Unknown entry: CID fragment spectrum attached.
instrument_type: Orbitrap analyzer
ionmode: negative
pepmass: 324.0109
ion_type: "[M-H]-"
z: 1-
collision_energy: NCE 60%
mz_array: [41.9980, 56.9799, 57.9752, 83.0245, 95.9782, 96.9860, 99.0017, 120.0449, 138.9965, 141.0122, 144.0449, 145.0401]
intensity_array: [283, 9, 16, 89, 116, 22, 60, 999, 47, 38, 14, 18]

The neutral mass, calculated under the [M-H]- assumption, is 324.0109 + 1.0073 = 325.0182 Da.
Mass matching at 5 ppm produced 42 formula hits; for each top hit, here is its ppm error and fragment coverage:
C9H9F2N3O6S +0.5 ppm, 100%
C12H11N3O4S2 -2.8 ppm, 100%
C12H8FN3O5S +4.0 ppm, 100%
C11H11Cl2F2N3O2 -4.5 ppm, 99%
C9H13Cl2N5O2S +4.5 ppm, 100%
Rather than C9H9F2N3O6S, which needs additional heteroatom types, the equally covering C12H11N3O4S2 is selected (-2.8 ppm, RDBE 9).
Diagnostic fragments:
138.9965 C5H3N2OS-, loss of C7H7NO3S
120.0449 C7H6NO-, loss of C5H4N2O3S2
99.0017 C3H3N2S-, loss of C9H7NO4S
95.9782 C3N2S-, loss of C9H10NO4S
41.9980 CNO-, loss of C11H10N2O3S2; cyanate
Answer: C12H11N3O4S2, CC(=O)Nc1ncc(S(=O)(=O)NC(=O)c2ccccc2)s1
